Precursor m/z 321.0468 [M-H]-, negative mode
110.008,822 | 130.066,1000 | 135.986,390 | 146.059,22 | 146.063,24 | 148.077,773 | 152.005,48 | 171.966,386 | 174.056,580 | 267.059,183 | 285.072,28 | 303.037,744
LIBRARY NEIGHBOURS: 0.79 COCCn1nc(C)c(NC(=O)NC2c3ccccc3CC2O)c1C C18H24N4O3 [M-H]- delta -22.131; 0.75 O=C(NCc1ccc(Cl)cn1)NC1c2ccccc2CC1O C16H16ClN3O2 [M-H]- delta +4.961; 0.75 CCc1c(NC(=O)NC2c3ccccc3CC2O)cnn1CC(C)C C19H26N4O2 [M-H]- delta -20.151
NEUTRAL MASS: 322.0543
FORMULA: C15H15ClN2O2S
PRECURSOR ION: C15H14ClN2O2S-
RDBE: 9
GROUPS: alcohol, urea, benzene ring, thiophene, aryl chloride
SMILES: O=C(NCc1ccc(Cl)s1)NC1c2ccccc2CC1O
INSTRUMENT: Bruker timsTOF Pro 2
COLLISION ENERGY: 20 eV
CCS: 175.1
